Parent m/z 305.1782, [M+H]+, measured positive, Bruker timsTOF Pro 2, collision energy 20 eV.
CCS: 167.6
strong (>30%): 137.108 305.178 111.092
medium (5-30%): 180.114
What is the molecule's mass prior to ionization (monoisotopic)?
304.1699
Molecular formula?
C16H21FN4O
What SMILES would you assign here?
Cc1nn(C)c(C)c1C(C)NC(=O)NCc1cccc(F)c1
